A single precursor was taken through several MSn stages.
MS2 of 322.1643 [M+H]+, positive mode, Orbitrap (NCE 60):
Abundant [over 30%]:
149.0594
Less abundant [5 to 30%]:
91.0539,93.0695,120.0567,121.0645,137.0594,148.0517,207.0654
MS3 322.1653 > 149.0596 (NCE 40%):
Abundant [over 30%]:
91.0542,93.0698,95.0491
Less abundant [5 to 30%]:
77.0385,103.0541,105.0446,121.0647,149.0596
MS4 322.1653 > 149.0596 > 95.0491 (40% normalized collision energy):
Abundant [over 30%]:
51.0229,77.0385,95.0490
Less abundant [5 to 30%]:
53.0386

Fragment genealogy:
C17H24NO5+ -(C8H15NO3)-> C9H9O2+ -(C3H2O)-> C6H7O+
Formula: C17H23NO5
Smiles: Cc1cc(C(=O)NC(C)C2CCCO2)cc(C)c1OCC(=O)O
